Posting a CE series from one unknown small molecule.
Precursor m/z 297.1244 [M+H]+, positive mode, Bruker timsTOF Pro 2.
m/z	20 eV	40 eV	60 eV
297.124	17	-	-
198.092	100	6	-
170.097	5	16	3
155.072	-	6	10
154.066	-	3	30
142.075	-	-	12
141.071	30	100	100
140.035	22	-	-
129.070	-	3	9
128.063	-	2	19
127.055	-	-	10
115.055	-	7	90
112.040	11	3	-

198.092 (C13H12NO+) dominates at low energy and 141.071 (C11H9+) at high energy.
Question: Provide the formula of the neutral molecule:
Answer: C17H16N2O3
Question: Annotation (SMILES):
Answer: O=C(COc1cc(C)on1)N(C)c1cccc2ccccc12
